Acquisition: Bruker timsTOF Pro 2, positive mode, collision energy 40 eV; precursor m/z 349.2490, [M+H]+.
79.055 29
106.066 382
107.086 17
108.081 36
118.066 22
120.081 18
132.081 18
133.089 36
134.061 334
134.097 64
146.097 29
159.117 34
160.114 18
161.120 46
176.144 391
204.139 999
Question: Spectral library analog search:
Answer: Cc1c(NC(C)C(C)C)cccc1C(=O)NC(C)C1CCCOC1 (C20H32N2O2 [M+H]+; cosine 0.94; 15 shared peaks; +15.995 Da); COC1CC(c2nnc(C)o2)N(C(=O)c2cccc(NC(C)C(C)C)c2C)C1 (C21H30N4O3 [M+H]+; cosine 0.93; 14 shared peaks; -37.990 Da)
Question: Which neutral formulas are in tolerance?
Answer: C20H32N2O3 (+1.2 ppm), C19H37ClO3 (-4.0 ppm), C20H32F4 (-6.6 ppm), C16H28N8O (+8.9 ppm); 16 CHNOPSFCl formulas within 10 ppm
Question: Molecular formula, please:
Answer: C20H32N2O3
Question: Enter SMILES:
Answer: C(C)(C)C(C)Nc1cccc(C(=O)NCC(O)C2CCOCC2)c1C
